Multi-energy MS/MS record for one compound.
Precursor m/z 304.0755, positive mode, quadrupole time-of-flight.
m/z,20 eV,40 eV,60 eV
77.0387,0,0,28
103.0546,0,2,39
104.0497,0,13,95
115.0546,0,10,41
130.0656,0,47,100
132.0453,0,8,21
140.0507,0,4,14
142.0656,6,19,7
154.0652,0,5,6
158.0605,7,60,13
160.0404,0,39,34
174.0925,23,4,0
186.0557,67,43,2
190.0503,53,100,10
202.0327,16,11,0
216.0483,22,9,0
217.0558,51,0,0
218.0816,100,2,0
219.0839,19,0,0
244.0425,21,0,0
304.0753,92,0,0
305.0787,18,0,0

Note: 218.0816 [C12H12NO3+] is the top peak at low CE, replaced by 130.0656 [C9H8N+] once the energy is high.
Question: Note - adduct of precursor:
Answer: [M+H]+
Question: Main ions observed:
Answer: 218.0816 C12H12NO3+; 190.0503 C10H8NO3+; 186.0557 C11H8NO2+; 174.0925 C11H12NO+; 160.0404 C9H6NO2+; 158.0605 C10H8NO+; 142.0656 C10H8N+; 140.0507 C10H6N+
Question: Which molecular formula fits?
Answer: C14H13N3O3S
Question: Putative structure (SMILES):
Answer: COC(=O)c1cccc2c1CCCN2C(=O)c1cnns1
